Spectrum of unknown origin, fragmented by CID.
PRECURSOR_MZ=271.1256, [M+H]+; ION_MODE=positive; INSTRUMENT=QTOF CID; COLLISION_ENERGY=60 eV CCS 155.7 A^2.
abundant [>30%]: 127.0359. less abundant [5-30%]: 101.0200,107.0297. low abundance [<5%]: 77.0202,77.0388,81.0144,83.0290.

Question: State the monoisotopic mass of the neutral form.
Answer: 270.1180
Question: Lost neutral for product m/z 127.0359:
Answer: C6H12N2O2
Question: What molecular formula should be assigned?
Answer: C13H16F2N2O2
Question: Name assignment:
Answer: 1-[(2,4-difluorophenyl)methyl]-3-hydroxypiperidine-3-carboxamide
Question: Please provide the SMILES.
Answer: NC(=O)C1(O)CCCN(Cc2ccc(F)cc2F)C1
